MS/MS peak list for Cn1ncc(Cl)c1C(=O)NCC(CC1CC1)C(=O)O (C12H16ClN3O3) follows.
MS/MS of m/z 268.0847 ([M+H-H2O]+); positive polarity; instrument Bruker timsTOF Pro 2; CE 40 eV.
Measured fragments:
79.054,5 [C6H7+] 81.070,12 [C6H9+] 109.066,8 [C7H9O+] 143.002,100 [C5H4ClN2O+]
Ion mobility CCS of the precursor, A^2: 156.3
